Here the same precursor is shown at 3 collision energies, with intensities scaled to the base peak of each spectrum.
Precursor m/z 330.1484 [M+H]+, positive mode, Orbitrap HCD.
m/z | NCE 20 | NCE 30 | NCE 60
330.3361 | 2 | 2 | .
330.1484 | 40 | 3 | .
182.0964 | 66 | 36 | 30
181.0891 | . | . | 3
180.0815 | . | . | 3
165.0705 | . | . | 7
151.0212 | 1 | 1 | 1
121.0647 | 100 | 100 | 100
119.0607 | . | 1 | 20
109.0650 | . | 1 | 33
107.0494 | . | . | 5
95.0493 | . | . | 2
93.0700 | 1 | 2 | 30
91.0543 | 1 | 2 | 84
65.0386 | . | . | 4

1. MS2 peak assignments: 182.0964 C13H12N+; 121.0647 C8H9O+; 109.0650 C7H9O+; 93.0700 C7H9+; 91.0543 C7H7+
2. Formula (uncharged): C22H19NO2
3. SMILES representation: COc1ccccc1CC(=O)Nc1ccc2c(c1)Cc1ccccc1-2
